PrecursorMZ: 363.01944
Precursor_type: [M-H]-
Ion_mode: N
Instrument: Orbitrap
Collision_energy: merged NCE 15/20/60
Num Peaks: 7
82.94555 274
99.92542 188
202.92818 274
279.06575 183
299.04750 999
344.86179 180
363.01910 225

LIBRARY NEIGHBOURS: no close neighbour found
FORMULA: C12H20Cl4N2O2
PRECURSOR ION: C12H19Cl4N2O2-
FRAGMENTS: 299.04750 C11H18Cl3N2O-, 279.06575 C11H17Cl2N2O2-, 82.94555 CHCl2-
SMILES: O=C(NCCCCCCCCNC(=O)C(Cl)Cl)C(Cl)Cl
